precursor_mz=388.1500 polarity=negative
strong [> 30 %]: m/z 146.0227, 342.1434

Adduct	[M+HCOO]-
Formula	C16H20F3N3O2
Precursor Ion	C17H21F3N3O4-
Neutral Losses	CH2O2 (formic acid from the adduct) to 342.1434
Name	2-methyl-N-{1-[2-(trifluoromethyl)pyridine-3-carbonyl]piperidin-3-yl}propanamide
Smiles	CC(C)C(=O)NC1CCCN(C(=O)c2cccnc2C(F)(F)F)C1
Instrument	Bruker timsTOF Pro 2
Collision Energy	20/40/60 eV combined
Ccs	183.1
